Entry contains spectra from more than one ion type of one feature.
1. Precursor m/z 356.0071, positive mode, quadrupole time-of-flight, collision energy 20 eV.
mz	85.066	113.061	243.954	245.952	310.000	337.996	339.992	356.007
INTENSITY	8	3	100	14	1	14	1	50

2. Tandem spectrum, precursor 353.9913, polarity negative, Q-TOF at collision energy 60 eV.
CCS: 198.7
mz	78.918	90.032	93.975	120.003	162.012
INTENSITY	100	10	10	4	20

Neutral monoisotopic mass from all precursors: 354.9998 from 356.0071 as [M+H]+; 354.9986 from 353.9913 as [M-H]-.
{"formula": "C13H14BrN3O2S", "fragments": "from the [M+H]+ precursor, 337.996 C13H13BrN3OS+; 243.954 C7H7BrN3S+; 113.061 C6H9O2+; 85.066 C5H9O+", "smiles": "O=C(Nc1cc(-c2ccc(Br)s2)n[nH]1)C1CCOCC1"}
